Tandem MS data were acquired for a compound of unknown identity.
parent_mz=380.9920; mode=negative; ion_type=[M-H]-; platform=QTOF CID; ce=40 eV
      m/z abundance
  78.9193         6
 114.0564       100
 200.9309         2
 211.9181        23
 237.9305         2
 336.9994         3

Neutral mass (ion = [M-H]-): 380.9920 + 1.0073 = 381.9993 Da.
The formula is C15H15BrN2O3S (+1.6 ppm, RDBE 9).
The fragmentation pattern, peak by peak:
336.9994 C14H14BrN2OS-, loss of carbon dioxide (CO2)
211.9181 C7H3BrNS-, loss of C8H11NO3
114.0564 C5H8NO2-, loss of C10H6BrNOS
78.9193 Br-, loss of C15H14N2O3S; bromide
Substructures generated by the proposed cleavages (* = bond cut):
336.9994 *C1CCCN1C(=O)CCc1nc2cc(Br)ccc2s1
211.9181 *c1nc2cc(Br)ccc2s1
114.0564 *N1CCCC1C(=O)O
Structure: O=C(O)C1CCCN1C(=O)CCc1nc2cc(Br)ccc2s1 (C15H15BrN2O3S).
